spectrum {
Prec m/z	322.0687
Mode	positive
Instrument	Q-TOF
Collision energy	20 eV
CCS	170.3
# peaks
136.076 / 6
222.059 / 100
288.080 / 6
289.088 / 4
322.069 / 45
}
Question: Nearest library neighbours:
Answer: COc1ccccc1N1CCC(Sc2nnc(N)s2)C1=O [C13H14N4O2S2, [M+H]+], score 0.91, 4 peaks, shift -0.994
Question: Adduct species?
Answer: [M+H]+
Question: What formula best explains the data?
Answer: C14H15N3O2S2
Question: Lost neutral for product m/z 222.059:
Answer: C3H4N2S
Question: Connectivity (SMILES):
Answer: COc1ccccc1N1CCC(Sc2nnc(C)s2)C1=O
